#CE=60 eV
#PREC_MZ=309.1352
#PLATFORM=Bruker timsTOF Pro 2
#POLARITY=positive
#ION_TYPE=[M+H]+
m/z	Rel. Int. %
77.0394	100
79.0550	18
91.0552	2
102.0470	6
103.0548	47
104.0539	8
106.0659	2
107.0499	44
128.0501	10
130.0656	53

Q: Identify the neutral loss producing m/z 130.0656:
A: C8H9N3O2
Q: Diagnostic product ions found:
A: 91.0552 = benzyl/tropylium; 77.0394 = phenyl
Q: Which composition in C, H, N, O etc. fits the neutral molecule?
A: C17H16N4O2
Q: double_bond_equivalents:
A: 12
Q: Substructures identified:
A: amide; phenol; benzene ring
Q: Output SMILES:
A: O=C(Cc1ccccc1O)NCc1cn(-c2ccccc2)nn1
